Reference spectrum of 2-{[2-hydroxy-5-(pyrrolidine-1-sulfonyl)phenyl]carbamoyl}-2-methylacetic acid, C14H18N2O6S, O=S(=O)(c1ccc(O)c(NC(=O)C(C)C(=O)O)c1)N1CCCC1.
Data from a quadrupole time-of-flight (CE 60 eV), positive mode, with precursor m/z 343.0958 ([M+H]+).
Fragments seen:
70.065/15 = C4H8N+
72.081/14 = C4H10N+
73.029/6 = C3H5O2+
77.039/3 = C6H5+
78.034/6 = C5H4N+
79.054/6
80.049/100 = C5H6N+
83.012/14 = C4H3O2+
96.045/9
101.024/6 = C4H5O3+
106.029/9 = C6H4NO+
106.065/5
108.044/28 = C6H6NO+
116.049/3 = C8H6N+
124.040/7
134.024/3 = C7H4NO2+
134.061/8 = C8H8NO+
150.092/3 = C9H12NO+
162.055/10 = C9H8NO2+
177.102/8
CCS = 178.5
